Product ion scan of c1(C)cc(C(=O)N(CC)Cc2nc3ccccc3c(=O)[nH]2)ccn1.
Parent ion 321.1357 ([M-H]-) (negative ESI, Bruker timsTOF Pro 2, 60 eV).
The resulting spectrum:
mz = [92.051, 116.038, 117.046, 144.032, 145.041, 158.047, 159.055, 172.050, 200.045, 200.050, 275.096, 291.088]
abundance = [10, 4, 3, 3, 100, 15, 35, 8, 3, 2, 4, 4]
assignment = ["C6H6N-", "C7H4N2-", "C7H5N2-", "C8H4N2O-", "C8H5N2O-", "C9H6N2O-", "C9H7N2O-", "C9H6N3O-", "C10H6N3O2-", "", "", "C16H11N4O2-"]
